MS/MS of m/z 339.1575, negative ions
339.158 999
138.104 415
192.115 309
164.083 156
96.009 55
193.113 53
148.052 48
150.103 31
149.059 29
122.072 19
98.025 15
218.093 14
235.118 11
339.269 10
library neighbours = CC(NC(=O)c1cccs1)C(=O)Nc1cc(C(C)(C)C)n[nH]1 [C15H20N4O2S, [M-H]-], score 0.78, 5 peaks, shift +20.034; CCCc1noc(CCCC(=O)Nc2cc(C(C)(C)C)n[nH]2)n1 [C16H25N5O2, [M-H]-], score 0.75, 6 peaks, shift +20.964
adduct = [M-H]-
candidate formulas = C17H20N6O2 (0.0 ppm), C15H25N4O3P (-4.9 ppm), C17H22F6 (+6.5 ppm), C15H19F3N6 (+7.2 ppm); 45 CHNOPSFCl formulas within 10 ppm
formula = C17H20N6O2
fragments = 192.115 C10H14N3O-; 164.083 C8H10N3O-; 138.104 C7H12N3-
groups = amide, pyridine, pyrazole
name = N-(3-tert-butyl-1H-pyrazol-5-yl)-3-[3-(pyridin-3-yl)-1,2,4-oxadiazol-5-yl]propanamide
smiles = CC(C)(C)c1cc(NC(=O)CCc2nc(-c3cccnc3)no2)[nH]n1
instrument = Bruker timsTOF Pro 2
collision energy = 20/40/60 eV combined
ccs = 195.7
